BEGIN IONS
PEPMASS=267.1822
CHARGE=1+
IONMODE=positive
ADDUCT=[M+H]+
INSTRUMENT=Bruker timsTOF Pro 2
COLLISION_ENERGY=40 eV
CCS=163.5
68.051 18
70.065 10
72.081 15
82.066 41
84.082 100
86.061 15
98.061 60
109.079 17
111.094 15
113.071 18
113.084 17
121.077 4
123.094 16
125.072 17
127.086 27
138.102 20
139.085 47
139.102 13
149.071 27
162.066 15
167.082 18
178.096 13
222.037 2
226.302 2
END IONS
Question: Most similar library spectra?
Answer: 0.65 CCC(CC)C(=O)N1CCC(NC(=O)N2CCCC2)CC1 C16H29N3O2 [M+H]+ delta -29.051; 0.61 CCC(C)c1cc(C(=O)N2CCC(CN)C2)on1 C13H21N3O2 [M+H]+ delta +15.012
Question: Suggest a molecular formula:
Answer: C13H22N4O2
Question: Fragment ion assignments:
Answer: 98.061 C5H8NO+; 84.082 C5H10N+; 82.066 C5H8N+
Question: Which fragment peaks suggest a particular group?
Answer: 84.082 = tetrahydropyridinium (piperidine type)
Question: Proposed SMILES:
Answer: O(CC(=O)N1CCCC(N)C1)c1c(C)nn(C)c1C
